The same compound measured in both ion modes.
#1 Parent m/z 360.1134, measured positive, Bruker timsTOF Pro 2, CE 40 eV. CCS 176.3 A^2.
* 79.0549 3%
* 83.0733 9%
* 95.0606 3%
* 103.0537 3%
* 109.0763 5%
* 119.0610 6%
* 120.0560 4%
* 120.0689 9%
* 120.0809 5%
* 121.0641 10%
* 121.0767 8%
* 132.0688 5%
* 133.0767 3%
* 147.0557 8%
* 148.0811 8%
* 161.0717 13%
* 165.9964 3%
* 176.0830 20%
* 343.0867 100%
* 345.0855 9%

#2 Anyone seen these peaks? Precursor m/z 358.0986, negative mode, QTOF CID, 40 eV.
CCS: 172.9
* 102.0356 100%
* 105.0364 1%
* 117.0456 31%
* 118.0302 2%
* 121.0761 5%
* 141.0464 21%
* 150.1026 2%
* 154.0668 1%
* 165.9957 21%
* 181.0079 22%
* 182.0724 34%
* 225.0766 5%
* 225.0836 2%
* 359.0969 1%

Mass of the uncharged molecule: 359.1061 from 360.1134 as [M+H]+, 359.1059 from 358.0986 as [M-H]-.
formula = C16H17N5O3S
fragments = from the [M+H]+ precursor, 343.0867 C16H15N4O3S+; 176.0830 C9H10N3O+; 161.0717 C9H9N2O+; 120.0689 C7H8N2+; 83.0733 C5H9N+
smiles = N#Cc1ccccc1S(=O)(=O)N1CCCC(c2cc(C(N)=O)[nH]n2)C1
